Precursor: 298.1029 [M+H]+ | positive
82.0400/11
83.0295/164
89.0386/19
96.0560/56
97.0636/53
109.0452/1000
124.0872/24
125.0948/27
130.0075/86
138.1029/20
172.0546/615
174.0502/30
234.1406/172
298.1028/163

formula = C13H16FN3O2S
fragments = 130.0075 C3H4N3OS+; 109.0452 C7H6F+; 96.0560 C4H6N3+
groups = sulfonamide; benzene ring; pyrazole; aryl fluoride
smiles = CCCc1cc(NS(=O)(=O)Cc2cccc(F)c2)n[nH]1
instrument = Bruker timsTOF Pro 2
collision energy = stepped 20/40/60 eV
ccs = 163.8
